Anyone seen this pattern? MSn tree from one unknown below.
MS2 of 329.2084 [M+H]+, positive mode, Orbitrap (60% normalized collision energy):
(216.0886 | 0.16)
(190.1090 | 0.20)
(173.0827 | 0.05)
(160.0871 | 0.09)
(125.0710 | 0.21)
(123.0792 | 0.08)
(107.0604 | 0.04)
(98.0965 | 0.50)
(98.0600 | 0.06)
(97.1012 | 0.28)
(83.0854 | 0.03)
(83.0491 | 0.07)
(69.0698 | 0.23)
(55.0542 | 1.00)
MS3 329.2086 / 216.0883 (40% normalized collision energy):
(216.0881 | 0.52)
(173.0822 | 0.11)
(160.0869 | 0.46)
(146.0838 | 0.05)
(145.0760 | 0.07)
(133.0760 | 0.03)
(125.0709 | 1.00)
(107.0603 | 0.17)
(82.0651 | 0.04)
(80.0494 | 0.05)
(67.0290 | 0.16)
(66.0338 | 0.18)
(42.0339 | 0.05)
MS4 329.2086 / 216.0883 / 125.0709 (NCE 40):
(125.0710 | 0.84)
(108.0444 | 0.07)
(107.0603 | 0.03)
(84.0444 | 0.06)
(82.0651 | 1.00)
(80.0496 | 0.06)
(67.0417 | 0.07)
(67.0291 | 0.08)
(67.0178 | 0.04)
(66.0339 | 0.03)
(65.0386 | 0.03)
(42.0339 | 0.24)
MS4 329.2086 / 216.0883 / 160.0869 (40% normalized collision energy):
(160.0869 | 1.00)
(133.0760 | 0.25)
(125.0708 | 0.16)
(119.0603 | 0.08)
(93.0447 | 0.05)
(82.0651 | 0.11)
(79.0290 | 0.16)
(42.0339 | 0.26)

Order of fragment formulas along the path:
C17H25N6O+, minus C7H15N gives C10H10N5O+, minus C4HN3 gives C6H9N2O+
C17H25N6O+, minus C7H15N gives C10H10N5O+, minus CN2O gives C9H10N3+
- Neutral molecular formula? C17H24N6O
- Structural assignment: Cc1cc(C)nc(-n2nccc2NC(=O)N2CC(C)CC2(C)C)n1
